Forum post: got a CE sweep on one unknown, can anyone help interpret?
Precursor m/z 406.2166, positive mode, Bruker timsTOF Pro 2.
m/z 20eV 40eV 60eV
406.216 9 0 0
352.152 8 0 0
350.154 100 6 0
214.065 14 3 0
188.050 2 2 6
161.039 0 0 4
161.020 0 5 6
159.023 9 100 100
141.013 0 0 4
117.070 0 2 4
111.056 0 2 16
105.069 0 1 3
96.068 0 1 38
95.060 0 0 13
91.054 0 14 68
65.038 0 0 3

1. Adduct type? [M+H]+
2. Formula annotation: C21H31N3O3S
3. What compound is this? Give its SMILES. Cc1nn(C(C)(C)C)c(C)c1S(=O)(=O)N1CC(OCCCc2ccccc2)C1
4. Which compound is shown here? 1-tert-butyl-3,5-dimethyl-4-{[3-(3-phenylpropoxy)azetidin-1-yl]sulfonyl}-1H-pyrazole
